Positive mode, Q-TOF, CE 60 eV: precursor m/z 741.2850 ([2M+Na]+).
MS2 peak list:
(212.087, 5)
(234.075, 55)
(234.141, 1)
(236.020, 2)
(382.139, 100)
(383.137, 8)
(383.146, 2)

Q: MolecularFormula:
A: C18H21N3O5
Q: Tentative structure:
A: COc1ccc(-c2noc(CCCC(=O)N3CCC(C(=O)O)C3)n2)cc1
